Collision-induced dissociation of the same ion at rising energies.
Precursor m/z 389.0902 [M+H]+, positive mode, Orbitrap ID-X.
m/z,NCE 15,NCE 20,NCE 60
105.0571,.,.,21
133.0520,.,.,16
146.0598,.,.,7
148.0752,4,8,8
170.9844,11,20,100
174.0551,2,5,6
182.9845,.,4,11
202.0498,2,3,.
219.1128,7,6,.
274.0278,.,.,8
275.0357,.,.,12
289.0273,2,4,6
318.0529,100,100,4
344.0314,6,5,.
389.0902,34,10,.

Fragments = 318.0529 C16H13ClNO4+
Formula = C19H17ClN2O5
Class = Benzenoids > Phenols > Benzenediols
Smiles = CCNC(=O)c1noc(-c2cc(Cl)c(O)cc2O)c1-c1ccc(OC)cc1
